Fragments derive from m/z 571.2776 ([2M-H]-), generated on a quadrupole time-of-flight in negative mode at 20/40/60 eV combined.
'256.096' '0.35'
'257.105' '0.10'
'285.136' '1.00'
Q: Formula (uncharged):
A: C15H18N4O2
Q: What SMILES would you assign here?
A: CCOc1cc(C(=O)NCC2CC2c2cccnc2)n[nH]1
